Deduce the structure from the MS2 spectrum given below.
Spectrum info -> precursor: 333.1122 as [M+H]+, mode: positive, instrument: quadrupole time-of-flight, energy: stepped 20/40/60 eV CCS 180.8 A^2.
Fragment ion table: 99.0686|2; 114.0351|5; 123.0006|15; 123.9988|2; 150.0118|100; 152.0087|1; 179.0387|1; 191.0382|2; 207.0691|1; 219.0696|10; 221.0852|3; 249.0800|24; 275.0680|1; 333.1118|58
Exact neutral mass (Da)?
332.1040
Any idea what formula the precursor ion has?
C16H18ClN4O2+
What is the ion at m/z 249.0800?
C13H14ClN2O+
Molecular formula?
C16H17ClN4O2
Predicted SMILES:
Cc1noc(C2CN(Cc3ccc(Cl)cc3C#N)CC(C)O2)n1
Name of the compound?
5-chloro-2-{[(2R,6R)-2-methyl-6-(3-methyl-1,2,4-oxadiazol-5-yl)morpholin-4-yl]methyl}benzonitrile
